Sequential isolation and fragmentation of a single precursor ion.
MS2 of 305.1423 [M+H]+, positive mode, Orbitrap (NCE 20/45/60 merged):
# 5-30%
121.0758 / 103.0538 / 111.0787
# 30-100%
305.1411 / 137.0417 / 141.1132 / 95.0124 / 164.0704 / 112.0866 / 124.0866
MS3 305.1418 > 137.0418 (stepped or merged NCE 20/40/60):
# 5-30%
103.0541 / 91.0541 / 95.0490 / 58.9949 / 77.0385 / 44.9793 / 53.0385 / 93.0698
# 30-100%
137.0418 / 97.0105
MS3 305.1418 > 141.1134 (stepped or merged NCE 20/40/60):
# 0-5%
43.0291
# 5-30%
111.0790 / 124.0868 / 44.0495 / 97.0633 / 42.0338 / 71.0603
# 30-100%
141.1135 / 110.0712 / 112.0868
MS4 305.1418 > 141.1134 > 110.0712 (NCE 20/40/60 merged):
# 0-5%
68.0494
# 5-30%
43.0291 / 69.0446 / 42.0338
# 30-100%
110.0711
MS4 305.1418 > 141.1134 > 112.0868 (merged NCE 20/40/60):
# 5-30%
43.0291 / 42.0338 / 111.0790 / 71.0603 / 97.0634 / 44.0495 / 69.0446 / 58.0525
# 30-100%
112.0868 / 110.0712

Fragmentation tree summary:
C15H21N4OS+ -(C7H12N4O)-> C8H9S+
C15H21N4OS+ -(C9H8OS)-> C6H13N4+ -(CH5N)-> C5H8N3+
C15H21N4OS+ -(C9H8OS)-> C6H13N4+ -(CH3N)-> C5H10N3+
Neutral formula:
C15H20N4OS
Give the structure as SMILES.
CC(CNC(=O)C1CCCc2sccc21)c1nncn1C
